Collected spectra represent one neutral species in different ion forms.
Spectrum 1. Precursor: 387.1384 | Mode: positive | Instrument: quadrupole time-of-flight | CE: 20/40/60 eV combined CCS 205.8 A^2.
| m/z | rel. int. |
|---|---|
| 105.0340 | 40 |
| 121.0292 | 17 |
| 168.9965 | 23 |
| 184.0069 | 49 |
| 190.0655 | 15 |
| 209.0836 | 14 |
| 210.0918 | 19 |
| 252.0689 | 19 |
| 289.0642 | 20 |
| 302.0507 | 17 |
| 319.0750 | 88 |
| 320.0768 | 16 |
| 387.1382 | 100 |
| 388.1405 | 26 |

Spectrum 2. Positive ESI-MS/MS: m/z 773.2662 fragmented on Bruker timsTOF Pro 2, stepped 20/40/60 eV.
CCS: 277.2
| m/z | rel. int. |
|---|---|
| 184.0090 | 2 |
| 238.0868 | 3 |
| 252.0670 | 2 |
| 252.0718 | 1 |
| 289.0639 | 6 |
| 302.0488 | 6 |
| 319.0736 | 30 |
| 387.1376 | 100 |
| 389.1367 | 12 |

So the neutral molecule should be 386.1311 from 387.1384 as [M+H]+; 386.1295 from 773.2662 as [2M+H]+.
1. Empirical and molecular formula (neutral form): C20H22N2O4S
2. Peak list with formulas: from the [M+H]+ precursor, 319.0750 C15H15N2O4S+; 289.0642 C14H13N2O3S+; 184.0069 C7H6NO3S+; 168.9965 C7H5O3S+; 105.0340 C7H5O+
3. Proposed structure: C1(NS(=O)(=O)c2cccc(C(=O)Nc3ccc4c(c3)COC4)c2)CCCC1
